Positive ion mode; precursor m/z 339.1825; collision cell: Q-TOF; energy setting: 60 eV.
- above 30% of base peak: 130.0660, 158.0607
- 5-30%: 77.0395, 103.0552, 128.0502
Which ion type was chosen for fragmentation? [M+H]+
Monoisotopic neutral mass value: 338.1743
Which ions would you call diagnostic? 130.0660 = indolylmethyl (quinolinium), 77.0395 = phenyl
Write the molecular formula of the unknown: C19H22N4O2
Unsaturation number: 11
SMILES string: Cc1nc(C2(NC(=O)c3cn(C)c4ccccc34)CCCCC2)no1
